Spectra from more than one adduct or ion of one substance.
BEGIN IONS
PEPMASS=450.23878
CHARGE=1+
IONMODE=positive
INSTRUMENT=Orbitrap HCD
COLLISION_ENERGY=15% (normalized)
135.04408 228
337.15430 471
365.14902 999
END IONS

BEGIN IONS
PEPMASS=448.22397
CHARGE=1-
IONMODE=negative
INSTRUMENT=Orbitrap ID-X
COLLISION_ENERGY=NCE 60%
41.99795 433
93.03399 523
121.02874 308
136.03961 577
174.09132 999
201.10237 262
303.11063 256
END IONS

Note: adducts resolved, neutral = 449.2315 from 450.23878 as [M+H]+; 449.2312 from 448.22397 as [M-H]-.
FORMULA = C26H31N3O4
FRAGMENTS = from the [M+H]+ precursor, 365.14902 C21H21N2O4+, 337.15430 C20H21N2O3+, 135.04408 C8H7O2+
NAME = N-[2-(2-METHOXYBENZOYL)-3-(PIPERIDINE-1-CARBONYL)-1,2,3,4-TETRAHYDROISOQUINOLIN-7-YL]PROPANAMIDE
SMILES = c1(NC(=O)CC)ccc2c(c1)CN(C(=O)c1ccccc1OC)C(C(=O)N1CCCCC1)C2
